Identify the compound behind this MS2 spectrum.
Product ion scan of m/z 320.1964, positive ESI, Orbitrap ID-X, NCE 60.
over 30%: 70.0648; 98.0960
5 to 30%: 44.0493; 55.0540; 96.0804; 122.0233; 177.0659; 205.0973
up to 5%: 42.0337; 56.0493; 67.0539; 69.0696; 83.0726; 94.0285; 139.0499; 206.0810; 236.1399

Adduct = [M+H]+
Formula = C17H25N3O3
Smiles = CN1CCC(NC(=O)c2ccnc(OC3CCOCC3)c2)CC1
